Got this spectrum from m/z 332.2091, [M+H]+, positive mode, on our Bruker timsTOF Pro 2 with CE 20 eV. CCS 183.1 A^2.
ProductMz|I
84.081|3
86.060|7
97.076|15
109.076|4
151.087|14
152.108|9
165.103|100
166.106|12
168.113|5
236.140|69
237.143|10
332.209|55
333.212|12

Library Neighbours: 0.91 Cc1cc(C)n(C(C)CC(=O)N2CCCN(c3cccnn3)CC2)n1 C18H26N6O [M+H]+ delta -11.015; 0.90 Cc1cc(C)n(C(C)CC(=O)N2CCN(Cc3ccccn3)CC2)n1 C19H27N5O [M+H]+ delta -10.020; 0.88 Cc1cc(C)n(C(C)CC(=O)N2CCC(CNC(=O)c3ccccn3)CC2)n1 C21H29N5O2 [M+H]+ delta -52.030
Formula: C17H25N5O2
Fragments: 236.140 C12H18N3O2+; 168.113 C8H14N3O+; 165.103 C9H13N2O+; 152.108 C9H14NO+; 151.087 C8H11N2O+; 109.076 C6H9N2+; 97.076 C5H9N2+; 86.060 C4H8NO+
Smiles: Cc1cc(C)n(C(C)CC(=O)NC2(c3noc(C)n3)CCCC2)n1
